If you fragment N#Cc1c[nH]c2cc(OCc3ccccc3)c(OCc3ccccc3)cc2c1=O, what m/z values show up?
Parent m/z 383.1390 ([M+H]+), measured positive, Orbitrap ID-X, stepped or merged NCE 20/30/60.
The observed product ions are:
+++ (>30%): 91.054, 383.138
++ (5-30%): 181.101, 291.077, 166.078
+ (<5%): 165.070, 203.045, 65.038, 292.084
